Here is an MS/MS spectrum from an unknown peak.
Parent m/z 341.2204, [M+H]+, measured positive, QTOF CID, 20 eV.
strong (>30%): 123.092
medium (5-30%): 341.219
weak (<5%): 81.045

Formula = C17H24N8
Smiles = CCCn1cc(CN2CCN(c3cncc4nc(C)nn34)CC2)cn1
